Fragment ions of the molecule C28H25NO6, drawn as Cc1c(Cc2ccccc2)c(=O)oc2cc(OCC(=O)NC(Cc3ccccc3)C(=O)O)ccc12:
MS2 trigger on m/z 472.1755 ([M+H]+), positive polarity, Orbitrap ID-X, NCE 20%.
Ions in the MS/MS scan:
120.080 (31, C8H10N+), 132.080 (55, C9H10N+), 166.085 (2, C9H12NO2+), 178.086 (9, C10H12NO2+), 189.054 (4, C11H9O3+), 267.101 (4, C17H15O3+), 279.102 (6, C18H15O3+), 307.098 (2), 348.125 (3), 394.128 (13, C22H20NO6+), 426.169 (100, C27H24NO4+), 472.174 (77, C28H26NO6+)
